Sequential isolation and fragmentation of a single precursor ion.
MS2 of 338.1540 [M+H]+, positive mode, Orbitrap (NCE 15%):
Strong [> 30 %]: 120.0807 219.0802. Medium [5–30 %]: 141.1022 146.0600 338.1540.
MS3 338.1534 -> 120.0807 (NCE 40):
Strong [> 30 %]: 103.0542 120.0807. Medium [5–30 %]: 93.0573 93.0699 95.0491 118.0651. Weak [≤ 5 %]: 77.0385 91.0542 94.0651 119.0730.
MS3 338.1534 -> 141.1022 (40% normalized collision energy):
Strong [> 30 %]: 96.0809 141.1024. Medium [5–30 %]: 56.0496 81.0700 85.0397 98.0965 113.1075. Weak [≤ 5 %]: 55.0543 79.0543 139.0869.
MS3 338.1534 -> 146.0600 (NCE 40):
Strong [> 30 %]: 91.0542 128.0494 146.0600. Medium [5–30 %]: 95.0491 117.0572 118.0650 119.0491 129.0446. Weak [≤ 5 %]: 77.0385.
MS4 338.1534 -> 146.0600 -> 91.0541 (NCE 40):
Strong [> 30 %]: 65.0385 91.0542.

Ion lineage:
C16H24N3O3S+ -(C8H14N2O3S)-> C8H10N+
C16H24N3O3S+ -(C9H11NO2S)-> C7H13N2O+
C16H24N3O3S+ -(C7H16N2O2S)-> C9H8NO+ -(C2HNO)-> C7H7+
{"formula": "C16H23N3O3S", "smiles": "CS(=O)(=O)NCC1CCCCN1C(=O)N1CCc2ccccc21"}
